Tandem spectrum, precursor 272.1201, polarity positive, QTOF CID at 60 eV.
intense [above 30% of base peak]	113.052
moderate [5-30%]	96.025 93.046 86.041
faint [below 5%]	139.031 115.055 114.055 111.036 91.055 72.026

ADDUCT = [M+H]+
FORMULA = C15H14FN3O
SMILES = O=C(Nc1ccncc1F)NC1CC1c1ccccc1
